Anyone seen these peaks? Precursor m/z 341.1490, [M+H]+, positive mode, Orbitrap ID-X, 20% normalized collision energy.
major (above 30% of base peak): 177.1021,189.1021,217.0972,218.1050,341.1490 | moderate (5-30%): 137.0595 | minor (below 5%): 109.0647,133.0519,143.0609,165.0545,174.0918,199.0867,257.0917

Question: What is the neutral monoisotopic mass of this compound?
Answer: 340.1423
Question: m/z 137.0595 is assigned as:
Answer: C8H9O2+
Question: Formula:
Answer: C19H20N2O4
Question: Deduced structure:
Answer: COc1ccc(OCC(=O)Nc2ccc(N3CCCC3=O)cc2)cc1
